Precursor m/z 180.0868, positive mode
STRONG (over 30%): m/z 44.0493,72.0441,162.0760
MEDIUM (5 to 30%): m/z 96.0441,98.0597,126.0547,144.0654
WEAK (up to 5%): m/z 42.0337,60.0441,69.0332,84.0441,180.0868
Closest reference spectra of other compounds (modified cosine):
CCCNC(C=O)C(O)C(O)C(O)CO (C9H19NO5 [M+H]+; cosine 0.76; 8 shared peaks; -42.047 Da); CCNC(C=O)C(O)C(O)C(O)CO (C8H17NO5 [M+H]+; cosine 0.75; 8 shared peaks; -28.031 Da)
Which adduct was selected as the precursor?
[M+H]+
Chemical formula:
C6H13NO5
Which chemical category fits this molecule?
Organooxygen compounds / Carbohydrates and carbohydrate conjugates
To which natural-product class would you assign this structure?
Carbohydrates > Aminosugars and aminoglycosides
Translate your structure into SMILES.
OC1OC(CO)C(O)C(O)C1N
Compound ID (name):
D-Galactosamine
Known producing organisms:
Escherichia coli
Which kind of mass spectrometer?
Orbitrap ID-X
Energy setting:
NCE 15/20/60 merged
